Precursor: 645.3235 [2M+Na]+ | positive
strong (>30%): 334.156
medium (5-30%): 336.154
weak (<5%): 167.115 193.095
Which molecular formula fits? C15H25N3O2S
State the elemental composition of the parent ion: C30H50N6NaO4S2+
Putative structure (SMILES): CCc1ccc(CNC(=O)NC(C)C(=O)NC(C)CC)s1
Instrument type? Bruker timsTOF Pro 2
Energy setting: stepped 20/40/60 eV
CCS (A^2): 258.7
